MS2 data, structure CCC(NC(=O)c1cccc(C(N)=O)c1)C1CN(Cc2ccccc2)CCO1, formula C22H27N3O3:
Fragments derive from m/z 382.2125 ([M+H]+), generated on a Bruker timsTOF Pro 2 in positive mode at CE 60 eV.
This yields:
strong (>30%): 91.0548
medium (5-30%): 120.0456 148.0403
weak (<5%): 103.0184
CCS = 193.8
